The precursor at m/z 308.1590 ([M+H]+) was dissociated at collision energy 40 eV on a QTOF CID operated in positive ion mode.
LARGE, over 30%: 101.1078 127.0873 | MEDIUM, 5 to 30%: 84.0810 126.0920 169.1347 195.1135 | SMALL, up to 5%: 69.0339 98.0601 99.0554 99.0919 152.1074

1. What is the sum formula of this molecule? C13H20F3N3O2
2. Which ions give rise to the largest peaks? 195.1135 C10H15N2O2+; 169.1347 C9H17N2O+; 127.0873 C6H11N2O+; 126.0920 C7H12NO+; 101.1078 C5H13N2+; 99.0554 C4H7N2O+; 84.0810 C5H10N+; 69.0339 C4H5O+
3. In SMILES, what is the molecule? O=C(NCCC(F)(F)F)N1CCCN(C(=O)C2CC2)CC1
4. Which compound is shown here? 4-cyclopropanecarbonyl-N-(3,3,3-trifluoropropyl)-1,4-diazepane-1-carboxamide
